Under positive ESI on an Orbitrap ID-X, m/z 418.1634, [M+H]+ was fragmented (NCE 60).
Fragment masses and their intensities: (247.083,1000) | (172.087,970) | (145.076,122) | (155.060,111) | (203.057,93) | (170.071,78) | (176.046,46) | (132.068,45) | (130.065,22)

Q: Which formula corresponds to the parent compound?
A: C21H19N7O3
Q: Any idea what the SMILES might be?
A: Nc1ccc(-c2cccc(C(=O)Nc3cnc4nc(N5CCOCC5)oc4c3)n2)cn1
